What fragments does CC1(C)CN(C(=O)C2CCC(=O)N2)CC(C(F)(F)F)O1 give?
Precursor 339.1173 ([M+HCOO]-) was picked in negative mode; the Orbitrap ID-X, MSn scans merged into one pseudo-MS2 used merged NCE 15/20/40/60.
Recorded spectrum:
(44.9977,100) (223.1086,24) (293.1114,12) (195.1138,5) (68.9956,5) (128.0353,4)
(41.9983,4) (112.0404,3)
